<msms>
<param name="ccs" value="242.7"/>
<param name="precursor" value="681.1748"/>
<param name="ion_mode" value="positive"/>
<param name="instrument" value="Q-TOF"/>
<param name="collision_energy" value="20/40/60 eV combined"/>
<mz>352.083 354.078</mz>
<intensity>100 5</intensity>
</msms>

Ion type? [2M+Na]+
Candidate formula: C17H16ClN3O2
